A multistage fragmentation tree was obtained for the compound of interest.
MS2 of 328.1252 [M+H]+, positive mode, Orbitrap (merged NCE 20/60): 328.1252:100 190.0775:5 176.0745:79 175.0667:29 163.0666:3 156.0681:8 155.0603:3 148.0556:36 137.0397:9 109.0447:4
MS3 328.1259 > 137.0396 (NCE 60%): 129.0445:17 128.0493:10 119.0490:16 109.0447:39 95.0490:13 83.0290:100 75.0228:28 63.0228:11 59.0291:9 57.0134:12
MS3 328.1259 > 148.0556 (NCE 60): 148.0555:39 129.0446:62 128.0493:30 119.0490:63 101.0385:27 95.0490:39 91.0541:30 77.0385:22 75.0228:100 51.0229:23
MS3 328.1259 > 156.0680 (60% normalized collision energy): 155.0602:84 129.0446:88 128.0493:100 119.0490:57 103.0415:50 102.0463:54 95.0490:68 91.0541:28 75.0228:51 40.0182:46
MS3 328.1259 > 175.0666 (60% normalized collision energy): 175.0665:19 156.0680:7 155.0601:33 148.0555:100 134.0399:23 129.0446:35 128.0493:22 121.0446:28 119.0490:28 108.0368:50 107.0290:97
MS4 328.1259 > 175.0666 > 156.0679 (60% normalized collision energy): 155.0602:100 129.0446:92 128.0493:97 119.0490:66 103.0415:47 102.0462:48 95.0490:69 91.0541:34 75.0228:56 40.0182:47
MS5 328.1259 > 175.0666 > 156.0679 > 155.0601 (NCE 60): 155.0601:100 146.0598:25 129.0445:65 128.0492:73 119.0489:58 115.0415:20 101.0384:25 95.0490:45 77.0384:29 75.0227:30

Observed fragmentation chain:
C18H16F2N3O+ -(C10H10FN3)-> C8H6FO+
C18H16F2N3O+ -(C9H9FN2O)-> C9H7FN+
C18H16F2N3O+ -(C8H8F2NO)-> C10H8N2+
C18H16F2N3O+ -(C8H8FNO)-> C10H8FN2+ -(F)-> C10H8N2+ -(H)-> C10H7N2+
formula	C18H15F2N3O
smiles	Cc1ccc(F)cc1C(=O)NCc1ccc(-n2ccnc2)c(F)c1
